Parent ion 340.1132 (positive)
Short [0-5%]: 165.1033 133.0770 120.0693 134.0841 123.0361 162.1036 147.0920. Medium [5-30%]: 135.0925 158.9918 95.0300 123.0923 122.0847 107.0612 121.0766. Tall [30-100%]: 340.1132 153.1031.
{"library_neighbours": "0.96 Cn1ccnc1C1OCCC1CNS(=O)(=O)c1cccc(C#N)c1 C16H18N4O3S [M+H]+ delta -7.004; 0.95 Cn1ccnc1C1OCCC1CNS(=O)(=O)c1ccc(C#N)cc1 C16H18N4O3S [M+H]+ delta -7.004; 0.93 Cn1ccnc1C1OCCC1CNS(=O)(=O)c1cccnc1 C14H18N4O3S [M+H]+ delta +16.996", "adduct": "[M+H]+", "formula": "C15H18FN3O3S", "name": "2-fluoro-N-{[(2R,3S)-2-(1-methyl-1H-imidazol-2-yl)oxolan-3-yl]methyl}benzene-1-sulfonamide", "smiles": "Cn1ccnc1C1OCCC1CNS(=O)(=O)c1ccccc1F", "instrument": "Bruker timsTOF Pro 2", "collision_energy": "20/40/60 eV combined", "ccs": "171.2"}
